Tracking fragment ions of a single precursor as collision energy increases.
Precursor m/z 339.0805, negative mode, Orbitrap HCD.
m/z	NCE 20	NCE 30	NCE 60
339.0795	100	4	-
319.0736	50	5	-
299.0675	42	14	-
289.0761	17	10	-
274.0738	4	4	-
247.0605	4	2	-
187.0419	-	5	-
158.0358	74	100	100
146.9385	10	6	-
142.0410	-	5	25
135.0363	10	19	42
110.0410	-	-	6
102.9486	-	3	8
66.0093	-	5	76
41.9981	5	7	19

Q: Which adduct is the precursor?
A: [M-H]-
Q: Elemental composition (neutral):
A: C16H10F2N6O
Q: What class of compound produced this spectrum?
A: Benzene and substituted derivatives / Aniline and substituted anilines
Q: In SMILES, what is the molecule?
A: Fc1ccccc1Nc1nc2nonc2nc1Nc1ccccc1F
